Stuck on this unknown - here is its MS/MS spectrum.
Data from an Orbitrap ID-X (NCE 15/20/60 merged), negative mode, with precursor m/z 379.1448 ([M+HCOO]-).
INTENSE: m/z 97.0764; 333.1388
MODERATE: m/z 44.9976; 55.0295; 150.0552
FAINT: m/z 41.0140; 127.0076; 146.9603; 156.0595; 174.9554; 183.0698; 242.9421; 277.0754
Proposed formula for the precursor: C17H23N4O4S-
List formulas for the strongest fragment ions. 333.1388 C16H21N4O2S-; 277.0754 C12H13N4O2S-
What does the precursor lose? CH2O2 (formic acid from the adduct) to 333.1388
What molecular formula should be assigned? C16H22N4O2S
Double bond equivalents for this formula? 8
Substructure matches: amide; methoxy; thioether; benzene ring
Output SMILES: CCCCn1c(CNC(=O)c2ccc(OC)cc2)nnc1SC
